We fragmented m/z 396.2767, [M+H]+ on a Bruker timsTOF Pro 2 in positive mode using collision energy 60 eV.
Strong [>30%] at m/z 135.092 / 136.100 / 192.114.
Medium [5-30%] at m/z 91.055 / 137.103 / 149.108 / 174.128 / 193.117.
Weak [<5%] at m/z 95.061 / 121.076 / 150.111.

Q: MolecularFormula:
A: C23H33N5O
Q: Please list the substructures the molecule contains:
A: tertiary amine; urea; benzene ring; piperidine; imidazole
Q: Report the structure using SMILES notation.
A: Cc1cn2c(n1)C(CNC(=O)N(C)C1CCCN(Cc3ccccc3)C1)CCC2
Q: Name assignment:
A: 1-(1-benzylpiperidin-3-yl)-1-methyl-3-({2-methyl-5H,6H,7H,8H-imidazo[1,2-a]pyridin-8-yl}methyl)urea
